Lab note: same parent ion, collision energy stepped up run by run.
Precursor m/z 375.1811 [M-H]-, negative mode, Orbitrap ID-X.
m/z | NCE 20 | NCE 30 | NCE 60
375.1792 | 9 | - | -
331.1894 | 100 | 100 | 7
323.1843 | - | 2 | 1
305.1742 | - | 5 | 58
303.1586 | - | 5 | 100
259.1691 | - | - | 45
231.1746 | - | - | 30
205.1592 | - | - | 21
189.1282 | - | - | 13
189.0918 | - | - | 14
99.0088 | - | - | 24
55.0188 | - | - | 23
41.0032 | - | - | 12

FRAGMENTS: 305.1742 C18H25O4-; 303.1586 C18H23O4-; 259.1691 C17H23O2-; 231.1746 C16H23O-; 205.1592 C14H21O-; 189.1282 C13H17O-; 55.0188 C3H3O-; 41.0032 C2HO-
FORMULA: C21H28O6
CLASS: Organoheterocyclic compounds > Naphthopyrans
SMILES: CC12CCC3C(C)(C)C(O)CCC3(C)C1Cc1c(oc(C(=O)O)cc1=O)O2
